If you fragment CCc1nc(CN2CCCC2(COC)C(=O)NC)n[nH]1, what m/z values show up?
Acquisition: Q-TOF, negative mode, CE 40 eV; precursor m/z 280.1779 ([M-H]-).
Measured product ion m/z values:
92.0510 5 C6H6N-
96.0565 3 C4H6N3-
108.0469 7 C6H6NO-
109.0647 100 C7H9O-
110.0610 3 C6H8NO-
112.0771 40 C6H10NO-
120.0587 3 C6H6N3-
121.0518 12 C5H5N4-
121.0582 3
122.0722 6 C6H8N3-
123.0720 3
125.0848 2 C5H9N4-
149.0831 12 C7H9N4-
149.0923 8
164.1179 7 C9H14N3-
171.1131 66 C8H15N2O2-
191.1297 10 C10H15N4-
192.1354 5
